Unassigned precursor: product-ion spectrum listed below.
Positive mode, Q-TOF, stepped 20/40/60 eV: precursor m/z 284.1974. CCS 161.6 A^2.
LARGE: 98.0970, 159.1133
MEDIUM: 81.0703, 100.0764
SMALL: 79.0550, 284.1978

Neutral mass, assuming [M+H]+: 284.1974 - 1.0073 = 283.1901 Da.
Exam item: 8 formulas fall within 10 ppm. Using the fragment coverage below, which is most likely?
C14H25N3O3 +1.9 ppm, 100%
C12H27F2N3S +2.6 ppm, 67%
C8H26N7O2P +5.5 ppm, 94%
C12H22FN7 -6.9 ppm, 78%
C14H25F4N -7.7 ppm, 67%
The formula C14H25N3O3 best accounts for the observed fragments, at +1.9 ppm and RDBE 4.
Observed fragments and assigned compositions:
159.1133 C7H15N2O2+, loss of C7H11NO
100.0764 C5H10NO+, loss of C9H16N2O2; methylene-morpholinium
98.0970 C6H12N+, loss of C8H14N2O3
81.0703 C6H9+, loss of C8H17N3O3
Pieces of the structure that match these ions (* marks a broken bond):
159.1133 *N1CCOC(CNC(C)=O)C1
98.0970 *C1(N)CCCCC1
81.0703 *C1(*)CCCCC1
Compound: CC(=O)NCC1CN(C(=O)C2(N)CCCCC2)CCO1; Formula: C14H25N3O3
